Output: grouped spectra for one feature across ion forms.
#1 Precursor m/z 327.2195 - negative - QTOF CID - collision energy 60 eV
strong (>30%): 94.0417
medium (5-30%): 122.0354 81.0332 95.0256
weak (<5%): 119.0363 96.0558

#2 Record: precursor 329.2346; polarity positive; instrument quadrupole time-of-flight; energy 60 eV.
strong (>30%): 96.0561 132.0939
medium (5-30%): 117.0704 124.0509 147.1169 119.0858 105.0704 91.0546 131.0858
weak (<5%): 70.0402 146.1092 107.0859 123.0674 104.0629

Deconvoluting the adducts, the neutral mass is 328.2268 from 327.2195 as [M-H]-; 328.2273 from 329.2346 as [M+H]+.
{"formula": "C19H28N4O", "fragments": "from the [M+H]+ precursor, 132.0939 C10H12+; 124.0509 C5H6N3O+; 119.0858 C9H11+; 117.0704 C9H9+; 96.0561 C4H6N3+", "smiles": "CC(C)(C)c1ccc(C(C)(C)CNC(=O)CCc2nnc[nH]2)cc1", "name": "N-[2-(4-tert-butylphenyl)-2-methylpropyl]-3-(4H-1,2,4-triazol-3-yl)propanamide"}
